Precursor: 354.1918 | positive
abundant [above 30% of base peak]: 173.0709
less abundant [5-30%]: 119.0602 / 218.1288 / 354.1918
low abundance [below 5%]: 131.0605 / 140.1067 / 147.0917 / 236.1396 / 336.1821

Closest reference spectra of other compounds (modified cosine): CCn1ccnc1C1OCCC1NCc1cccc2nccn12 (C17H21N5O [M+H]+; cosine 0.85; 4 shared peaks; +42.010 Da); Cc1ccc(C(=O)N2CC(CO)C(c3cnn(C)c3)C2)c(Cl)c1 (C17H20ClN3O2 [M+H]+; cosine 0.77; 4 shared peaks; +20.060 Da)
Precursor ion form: [M+H]+
Theoretical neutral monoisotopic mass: 353.1852
Determine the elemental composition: C19H23N5O2
Major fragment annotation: 218.1288 C12H16N3O+; 173.0709 C10H9N2O+; 119.0602 C7H7N2+
Total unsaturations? 11
Structure, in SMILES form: O=C(CCn1ccc2cccnc21)NC1CC(Cn2cccn2)CC1O
MS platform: Orbitrap ID-X
Energy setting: 20% (normalized)
